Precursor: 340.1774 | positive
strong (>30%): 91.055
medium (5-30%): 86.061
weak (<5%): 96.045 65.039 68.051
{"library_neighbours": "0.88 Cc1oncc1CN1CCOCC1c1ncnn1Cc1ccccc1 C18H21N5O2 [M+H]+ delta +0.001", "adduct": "[M+H]+", "formula": "C18H21N5O2", "fragments": "96.045 C5H6NO+; 91.055 C7H7+; 86.061 C4H8NO+", "rdbe": "11", "smiles": "Cc1oncc1CN1CCOCC1c1ncn(Cc2ccccc2)n1", "name": "3-(1-benzyl-1H-1,2,4-triazol-3-yl)-4-[(5-methyl-1,2-oxazol-4-yl)methyl]morpholine", "instrument": "Bruker timsTOF Pro 2", "collision_energy": "60 eV", "ccs": "181.8"}
